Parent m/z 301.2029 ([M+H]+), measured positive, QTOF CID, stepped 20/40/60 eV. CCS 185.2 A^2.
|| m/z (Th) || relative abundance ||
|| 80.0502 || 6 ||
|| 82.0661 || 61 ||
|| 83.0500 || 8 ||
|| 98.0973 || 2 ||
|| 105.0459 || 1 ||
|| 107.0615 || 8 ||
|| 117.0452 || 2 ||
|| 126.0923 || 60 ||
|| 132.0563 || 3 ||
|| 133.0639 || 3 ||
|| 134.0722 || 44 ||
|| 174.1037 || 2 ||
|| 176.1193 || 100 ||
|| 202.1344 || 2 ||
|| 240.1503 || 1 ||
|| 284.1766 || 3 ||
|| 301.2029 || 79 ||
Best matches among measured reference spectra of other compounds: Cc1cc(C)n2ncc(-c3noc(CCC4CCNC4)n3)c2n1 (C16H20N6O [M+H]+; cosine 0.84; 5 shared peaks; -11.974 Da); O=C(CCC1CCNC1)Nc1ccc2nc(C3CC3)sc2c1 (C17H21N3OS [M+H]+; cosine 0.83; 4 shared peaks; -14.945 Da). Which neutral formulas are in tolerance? C17H24N4O (+2.0 ppm), C17H32S2 (+3.6 ppm), C16H29ClN2O (-4.1 ppm), C11H26F2N4O3 (-5.6 ppm), C10H21FN10 (+7.2 ppm); 11 CHNOPSFCl formulas within 10 ppm. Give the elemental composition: C17H24N4O. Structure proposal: CC(C)n1cc2cc(NC(=O)CC3CCNCC3)ccc2n1. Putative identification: 2-(piperidin-4-yl)-N-[2-(propan-2-yl)-2H-indazol-5-yl]acetamide.
